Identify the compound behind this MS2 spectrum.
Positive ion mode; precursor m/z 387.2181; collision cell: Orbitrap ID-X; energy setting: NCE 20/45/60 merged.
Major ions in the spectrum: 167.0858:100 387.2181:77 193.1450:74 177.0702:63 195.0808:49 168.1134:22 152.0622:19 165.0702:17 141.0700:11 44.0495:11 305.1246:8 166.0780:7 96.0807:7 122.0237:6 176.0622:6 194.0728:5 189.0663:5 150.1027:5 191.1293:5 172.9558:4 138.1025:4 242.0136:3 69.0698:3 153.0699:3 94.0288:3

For [M+H]+ the neutral molecule weighs 387.2181 - 1.0073 = 386.2108.
Considering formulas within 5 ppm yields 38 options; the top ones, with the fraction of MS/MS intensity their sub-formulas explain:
C24H26N4O +0.4 ppm, 94%
C21H27FN4O2 -2.5 ppm, 97%
C12H29F2N8O2P -2.8 ppm, 66%
C22H31N2O2P -3.9 ppm, 72%
C17H23FN10 +4.4 ppm, 76%
Result: C24H26N4O (+0.4 ppm, RDBE 14). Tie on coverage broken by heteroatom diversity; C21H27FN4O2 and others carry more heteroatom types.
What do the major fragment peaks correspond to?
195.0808 C14H11O+, loss of C10H16N4
193.1450 C10H17N4+, loss of C14H10O
177.0702 C14H9+, loss of C10H18N4O
167.0858 C13H11+, loss of C11H16N4O
152.0622 C12H8+, loss of C12H19N4O
Suggested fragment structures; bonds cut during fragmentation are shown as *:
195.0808 *C(=O)C1CC1c1ccc2ccccc2c1
193.1450 *N1CCn2c(nnc2C2CCCC2)C1
167.0858 *C1CC1c1ccc2ccccc2c1
152.0622 *CC(*)c1ccc2ccccc2c1
The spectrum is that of 3-cyclopentyl-7-[2-(naphthalen-2-yl)cyclopropanecarbonyl]-5H,6H,7H,8H-[1,2,4]triazolo[4,3-a]pyrazine, C24H26N4O, SMILES O=C(C1CC1c1ccc2ccccc2c1)N1CCn2c(nnc2C2CCCC2)C1.
